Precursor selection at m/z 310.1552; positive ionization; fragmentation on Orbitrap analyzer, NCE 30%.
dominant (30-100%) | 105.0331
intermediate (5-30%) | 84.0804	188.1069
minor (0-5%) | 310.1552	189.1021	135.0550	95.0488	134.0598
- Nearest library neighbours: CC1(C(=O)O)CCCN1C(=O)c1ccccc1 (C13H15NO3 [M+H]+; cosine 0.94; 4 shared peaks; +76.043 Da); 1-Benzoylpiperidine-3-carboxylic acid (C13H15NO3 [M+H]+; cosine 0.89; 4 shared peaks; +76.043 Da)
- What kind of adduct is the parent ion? [M+H]+
- Formulas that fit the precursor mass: C9H21FN7O2P (+0.3 ppm), C18H19N3O2 (+0.6 ppm), C10H20F5N3O2 (+1.2 ppm), C8H17F2N9O2 (+1.9 ppm), C15H20FN3O3 (-3.1 ppm); 14 CHNOPSFCl formulas within 5 ppm
- What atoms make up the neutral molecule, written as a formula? C18H19N3O2
- Predicted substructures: amide, benzene ring, pyridine, piperidine
- Enter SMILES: O=C(NC1CCCN(C(=O)c2ccccc2)C1)c1ccccn1
